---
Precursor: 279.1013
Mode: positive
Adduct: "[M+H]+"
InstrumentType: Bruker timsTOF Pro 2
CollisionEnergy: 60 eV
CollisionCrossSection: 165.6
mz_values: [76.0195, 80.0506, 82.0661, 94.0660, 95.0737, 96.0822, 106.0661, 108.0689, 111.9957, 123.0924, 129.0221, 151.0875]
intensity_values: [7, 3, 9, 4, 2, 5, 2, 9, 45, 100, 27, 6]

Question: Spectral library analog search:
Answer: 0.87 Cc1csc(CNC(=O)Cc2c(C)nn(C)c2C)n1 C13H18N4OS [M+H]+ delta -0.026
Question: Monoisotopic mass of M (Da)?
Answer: 278.0934
Question: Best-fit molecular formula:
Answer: C13H15ClN4O
Question: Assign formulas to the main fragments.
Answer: 129.0221 C5H6ClN2+, 123.0924 C7H11N2+, 111.9957 C5H3ClN+
Question: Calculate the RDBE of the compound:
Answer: 8
Question: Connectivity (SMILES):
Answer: Cc1nn(C)c(C)c1CC(=O)Nc1cc(Cl)ccn1
